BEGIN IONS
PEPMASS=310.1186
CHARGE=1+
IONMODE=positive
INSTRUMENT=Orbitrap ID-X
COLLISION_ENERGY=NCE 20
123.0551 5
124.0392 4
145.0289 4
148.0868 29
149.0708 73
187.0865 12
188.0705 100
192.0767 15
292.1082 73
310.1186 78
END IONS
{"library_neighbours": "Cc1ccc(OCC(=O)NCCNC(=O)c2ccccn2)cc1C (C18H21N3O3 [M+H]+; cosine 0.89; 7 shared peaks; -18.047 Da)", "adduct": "[M+H]+", "neutral_mass": "309.1113", "candidate_formulas": "C17H15N3O3 (-0.1 ppm), C9H17ClFN7O2 (-1.0 ppm), C14H19ClF3NO (+1.9 ppm), C10H15N9OS (-2.3 ppm), C12H16ClN7O (+2.7 ppm); 20 CHNOPSFCl formulas within 5 ppm", "formula": "C17H15N3O3", "smiles": "O=C(NCCNC(=O)c1cc2ccccc2o1)c1ccccn1", "name": "N-{2-[(1-benzofuran-2-ylcarbonyl)amino]ethyl}-2-pyridinecarboxamide"}
